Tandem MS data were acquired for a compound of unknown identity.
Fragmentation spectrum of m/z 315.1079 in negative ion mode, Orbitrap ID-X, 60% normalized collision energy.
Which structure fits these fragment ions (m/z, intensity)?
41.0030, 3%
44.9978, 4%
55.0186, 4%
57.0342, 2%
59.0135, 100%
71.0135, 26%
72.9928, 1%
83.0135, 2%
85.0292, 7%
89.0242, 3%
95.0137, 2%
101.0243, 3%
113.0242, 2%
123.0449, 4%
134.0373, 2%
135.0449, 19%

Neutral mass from [M-H]-: 315.1079 + 1.0073 = 316.1152 Da.
Searched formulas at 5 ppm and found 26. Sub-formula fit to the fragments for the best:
C14H20O8 -2.0 ppm, 100%
C11H12N10O2 +2.2 ppm, 95%
C15H21FO4S +2.3 ppm, 100%
C9H17N8O3P -3.0 ppm, 100%
C15H24O3S2 -4.8 ppm, 100%
Tie-break: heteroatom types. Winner C14H20O8 (-2.0 ppm, RDBE 5); runner-up C15H24O3S2 needs more element kinds.
Proposed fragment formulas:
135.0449 C8H7O2-, loss of a hexose (C6H12O6)
123.0449 C7H7O2-, loss of C7H12O6
85.0292 C4H5O2-, loss of C10H14O6
71.0135 C3H3O2-, loss of C11H16O6
59.0135 C2H3O2-, loss of C12H16O6; acetate or sugar cross-ring ion
55.0186 C3H3O-, loss of C11H16O7
44.9978 CHO2-, loss of C13H18O6
Cleavage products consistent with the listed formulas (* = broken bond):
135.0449 *CCc1ccc(O)c(O)c1
123.0449 *Cc1ccc(O)c(O)c1
71.0135 *C(O)C(*)CO
The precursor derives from dopaol beta-D-glucoside (C14H20O8), SMILES OCC1OC(OCCc2ccc(O)c(O)c2)C(O)C(O)C1O.
Structural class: Organic oxygen compounds > Organooxygen compounds > Carbohydrates and carbohydrate conjugates
